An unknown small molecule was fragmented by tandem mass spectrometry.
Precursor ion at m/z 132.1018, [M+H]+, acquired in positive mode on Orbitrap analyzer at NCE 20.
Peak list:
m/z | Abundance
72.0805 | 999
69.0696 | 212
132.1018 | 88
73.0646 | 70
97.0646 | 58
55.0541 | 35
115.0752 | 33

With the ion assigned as [M+H]+, the free molecule has mass 132.1018 - 1.0073 = 131.0945.
Result: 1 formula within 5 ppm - C6H13NO2, -0.8 ppm, RDBE 1.
Proposed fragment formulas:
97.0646 C6H9O+, loss of H5NO
73.0646 C4H9O+, loss of C2H5NO
72.0805 C4H10N+, loss of acetic acid (C2H4O2)
69.0696 C5H9+, loss of CH5NO2
55.0541 C4H7+, loss of C2H7NO2
Fragments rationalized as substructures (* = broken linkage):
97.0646 *C(=O)CC(*)C(C)C
72.0805 *C(N)C(C)C
69.0696 *CC(*)C(C)C
55.0541 *C(*)C(C)C
The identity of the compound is CC(C)C(N)CC(=O)O, formula C6H13NO2.
The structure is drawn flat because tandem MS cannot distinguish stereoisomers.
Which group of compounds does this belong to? Carboxylic acids and derivatives / Amino acids, peptides, and analogues
